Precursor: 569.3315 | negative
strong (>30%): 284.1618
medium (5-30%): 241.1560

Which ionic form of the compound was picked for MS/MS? [2M-H]-
Which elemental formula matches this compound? C13H23N3O4
Formula, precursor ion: C26H45N6O8-
Calculate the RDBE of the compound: 4
Give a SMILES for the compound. CCC(C)C(NC(=O)C1CCCN(C(N)=O)C1)C(=O)O
MS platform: Bruker timsTOF Pro 2
Collision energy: 20 eV
Collision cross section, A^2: 234.1
